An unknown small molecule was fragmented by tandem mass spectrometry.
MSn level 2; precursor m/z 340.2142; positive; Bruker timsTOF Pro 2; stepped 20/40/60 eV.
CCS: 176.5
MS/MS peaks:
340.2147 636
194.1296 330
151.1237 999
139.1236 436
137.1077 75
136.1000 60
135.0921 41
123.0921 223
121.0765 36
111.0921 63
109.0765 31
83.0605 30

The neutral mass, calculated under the [M+H]+ assumption, is 340.2142 - 1.0073 = 339.2069 Da.
Within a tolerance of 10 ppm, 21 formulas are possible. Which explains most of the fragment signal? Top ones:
C16H26FN5O2 -0.4 ppm, 100%
C17H30N3O2P -1.9 ppm, 100%
C18H30ClN3O -2.4 ppm, 100%
C19H25N5O +3.0 ppm, 100%
C16H29N5OS -7.0 ppm, 100%
Rather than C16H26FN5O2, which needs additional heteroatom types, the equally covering C19H25N5O is selected (+3.0 ppm, RDBE 10).
Fragment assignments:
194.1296 C10H16N3O+, loss of C9H10N2
151.1237 C9H15N2+, loss of C10H11N3O
139.1236 C8H15N2+, loss of C11H11N3O
137.1077 C8H13N2+, loss of C11H13N3O
123.0921 C7H11N2+, loss of C12H15N3O
Which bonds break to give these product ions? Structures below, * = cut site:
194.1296 *C(=O)NCc1c(CC)nn(C)c1CC
151.1237 *Cc1c(CC)nn(C)c1CC
139.1236 *c1c(CC)nn(C)c1CC
137.1077 *c1c(CC)nn(C)c1CC
Confirmed: CCc1nn(C)c(CC)c1CNC(=O)NC(C)c1ccc(C#N)cc1 (C19H25N5O).
